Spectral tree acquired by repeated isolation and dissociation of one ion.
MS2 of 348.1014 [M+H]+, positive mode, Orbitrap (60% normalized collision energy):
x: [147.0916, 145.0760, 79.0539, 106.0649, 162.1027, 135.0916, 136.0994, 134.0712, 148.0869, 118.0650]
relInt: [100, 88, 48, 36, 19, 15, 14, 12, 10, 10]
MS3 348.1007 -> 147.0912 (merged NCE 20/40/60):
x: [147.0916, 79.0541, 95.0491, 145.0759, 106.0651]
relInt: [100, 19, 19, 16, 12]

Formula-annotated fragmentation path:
C16H18N3O4S+ -(C7H7NO4S)-> C9H11N2+
FORMULA: C16H17N3O4S
SMILES: Cc1ncc2c(n1)CCC(NS(=O)(=O)c1cccc(C(=O)O)c1)C2
